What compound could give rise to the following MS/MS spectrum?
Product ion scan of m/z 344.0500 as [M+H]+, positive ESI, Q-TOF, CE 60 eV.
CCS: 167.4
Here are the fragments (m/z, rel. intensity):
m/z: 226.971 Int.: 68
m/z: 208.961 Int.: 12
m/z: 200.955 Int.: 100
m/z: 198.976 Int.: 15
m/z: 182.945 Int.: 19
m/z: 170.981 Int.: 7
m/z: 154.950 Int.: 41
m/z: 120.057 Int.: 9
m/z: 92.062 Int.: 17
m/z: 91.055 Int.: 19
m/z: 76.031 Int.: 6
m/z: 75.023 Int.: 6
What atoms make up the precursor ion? C14H19BrNO4+
Formula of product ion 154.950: C6H4Br+
Any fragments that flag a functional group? 91.055 = benzyl/tropylium
From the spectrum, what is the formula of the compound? C14H18BrNO4
Substructures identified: alcohol, tertiary amine, benzene ring, pyrrolidine, aryl bromide
Candidate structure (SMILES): OCC1CN(Cc2cc3c(cc2Br)OCCO3)CC1O
